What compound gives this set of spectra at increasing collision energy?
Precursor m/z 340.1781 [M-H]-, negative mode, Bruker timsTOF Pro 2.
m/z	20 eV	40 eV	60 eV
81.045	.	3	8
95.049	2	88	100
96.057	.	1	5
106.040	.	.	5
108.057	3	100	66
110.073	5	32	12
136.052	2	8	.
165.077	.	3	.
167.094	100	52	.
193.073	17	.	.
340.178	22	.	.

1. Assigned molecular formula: C18H23N5O2
2. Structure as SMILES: CNC(=O)Cn1nc(NC(=O)NC2CCCc3ccccc32)cc1C
